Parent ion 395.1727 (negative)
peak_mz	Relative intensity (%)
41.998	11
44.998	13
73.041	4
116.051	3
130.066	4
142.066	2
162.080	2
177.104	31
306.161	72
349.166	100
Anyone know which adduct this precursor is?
[M+HCOO]-
How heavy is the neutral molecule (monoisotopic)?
350.1743
What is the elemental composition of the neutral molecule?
C20H22N4O2
Give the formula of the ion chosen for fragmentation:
C21H23N4O4-
Which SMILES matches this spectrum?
CC(NC(=O)C(Cc1c[nH]c2ccccc12)NC(N)=O)c1ccccc1
Which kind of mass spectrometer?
Orbitrap ID-X
Which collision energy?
NCE 15/20/60 merged
